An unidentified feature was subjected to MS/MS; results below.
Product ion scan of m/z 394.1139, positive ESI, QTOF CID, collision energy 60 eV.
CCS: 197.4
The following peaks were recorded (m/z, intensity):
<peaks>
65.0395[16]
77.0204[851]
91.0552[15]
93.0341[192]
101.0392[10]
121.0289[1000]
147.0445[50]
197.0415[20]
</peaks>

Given [M+H]+, one obtains M = 394.1139 - 1.0073 = 393.1066 Da.
Accurate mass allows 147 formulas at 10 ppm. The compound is C19H18ClF2N3O2 (+2.7 ppm, 11 rings plus double bonds).
Going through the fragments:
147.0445 C9H7O2+, loss of C10H12ClF2N3
121.0289 C7H5O2+, loss of C12H14ClF2N3
77.0204 C3H3F2+, loss of C16H16ClN3O2
Verdict: 5-chloro-2-{1-[4-(2,2-difluorocyclopropoxy)benzoyl]piperidin-4-yl}pyrimidine, formula C19H18ClF2N3O2, SMILES O=C(c1ccc(OC2CC2(F)F)cc1)N1CCC(c2ncc(Cl)cn2)CC1.
